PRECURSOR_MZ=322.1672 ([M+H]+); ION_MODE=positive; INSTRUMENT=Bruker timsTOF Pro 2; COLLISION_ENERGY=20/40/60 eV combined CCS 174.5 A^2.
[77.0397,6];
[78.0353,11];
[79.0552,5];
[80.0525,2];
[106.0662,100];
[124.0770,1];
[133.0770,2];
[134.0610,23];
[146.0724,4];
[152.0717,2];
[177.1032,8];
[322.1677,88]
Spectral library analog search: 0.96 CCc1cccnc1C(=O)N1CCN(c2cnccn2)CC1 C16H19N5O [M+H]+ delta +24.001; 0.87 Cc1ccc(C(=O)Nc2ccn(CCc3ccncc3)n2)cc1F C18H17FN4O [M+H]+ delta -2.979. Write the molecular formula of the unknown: C18H19N5O. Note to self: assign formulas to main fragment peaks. 177.1032 C10H13N2O+, 146.0724 C8H8N3+, 134.0610 C8H8NO+, 106.0662 C7H8N+, 78.0353 C5H4N+, 77.0397 C6H5+. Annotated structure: CCc1cccnc1C(=O)N1CCN(c2cc(C#N)ccn2)CC1. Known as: 2-[4-(3-ethylpyridine-2-carbonyl)piperazin-1-yl]pyridine-4-carbonitrile.
